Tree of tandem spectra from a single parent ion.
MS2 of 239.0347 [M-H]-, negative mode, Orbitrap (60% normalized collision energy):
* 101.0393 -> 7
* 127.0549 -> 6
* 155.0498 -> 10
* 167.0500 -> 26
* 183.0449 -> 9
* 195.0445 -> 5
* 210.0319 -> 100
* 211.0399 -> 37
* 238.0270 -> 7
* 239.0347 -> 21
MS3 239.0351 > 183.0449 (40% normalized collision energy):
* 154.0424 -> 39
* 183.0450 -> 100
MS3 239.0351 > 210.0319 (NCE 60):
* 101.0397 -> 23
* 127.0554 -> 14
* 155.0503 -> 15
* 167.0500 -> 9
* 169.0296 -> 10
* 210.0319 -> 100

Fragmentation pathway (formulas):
C14H7O4- -(C2O2)-> C12H7O2-
C14H7O4- -(CHO)-> C13H6O3-
- Proposed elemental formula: C14H8O4
- To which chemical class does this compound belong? Benzenoids > Anthracenes > Anthraquinones
- What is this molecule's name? Alizarin
- Top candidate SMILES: c1(O)c(O)ccc2c1C(=O)c1ccccc1C2=O
